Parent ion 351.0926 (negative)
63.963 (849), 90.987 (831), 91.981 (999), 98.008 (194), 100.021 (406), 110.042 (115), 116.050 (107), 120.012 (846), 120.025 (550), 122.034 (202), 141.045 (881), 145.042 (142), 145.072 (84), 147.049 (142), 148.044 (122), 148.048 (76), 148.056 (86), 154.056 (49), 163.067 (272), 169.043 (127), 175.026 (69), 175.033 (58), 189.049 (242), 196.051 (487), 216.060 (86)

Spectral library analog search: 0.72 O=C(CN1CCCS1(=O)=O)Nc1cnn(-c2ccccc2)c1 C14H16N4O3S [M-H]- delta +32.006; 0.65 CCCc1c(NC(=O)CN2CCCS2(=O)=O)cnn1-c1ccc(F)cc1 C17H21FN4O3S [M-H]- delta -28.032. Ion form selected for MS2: [M-H]-. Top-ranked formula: C15H17FN4O3S. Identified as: 2-(1,1-dioxo-1lambda6,2-thiazolidin-2-yl)-N-[1-(2-fluorophenyl)-5-methyl-1H-pyrazol-4-yl]acetamide. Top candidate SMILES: Cc1c(NC(=O)CN2CCCS2(=O)=O)cnn1-c1ccccc1F. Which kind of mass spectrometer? Bruker timsTOF Pro 2. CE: 60 eV. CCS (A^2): 184.4.
